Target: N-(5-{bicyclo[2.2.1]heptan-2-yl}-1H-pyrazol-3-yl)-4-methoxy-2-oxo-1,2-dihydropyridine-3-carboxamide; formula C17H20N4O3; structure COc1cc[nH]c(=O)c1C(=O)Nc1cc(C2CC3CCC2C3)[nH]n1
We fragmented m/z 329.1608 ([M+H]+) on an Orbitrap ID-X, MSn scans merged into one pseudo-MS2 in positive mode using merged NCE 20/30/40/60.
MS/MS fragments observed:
56.050	5
67.054	9	C5H7+
84.056	6	C3H6N3+
95.086	12	C7H11+
152.034	58	C7H6NO3+
170.045	100
178.134	49	C10H16N3+
329.161	36	C17H21N4O3+
